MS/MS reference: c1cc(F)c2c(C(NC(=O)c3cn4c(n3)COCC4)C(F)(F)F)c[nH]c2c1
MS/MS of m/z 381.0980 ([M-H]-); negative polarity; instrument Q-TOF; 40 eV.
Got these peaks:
214.0290 ... 100% = C10H4F4N-
194.0229 ... 69%
174.0168 ... 15%
166.0626 ... 50% = C7H8N3O2-
144.0247 ... 6% = C9H3FN-
CCS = 187.4
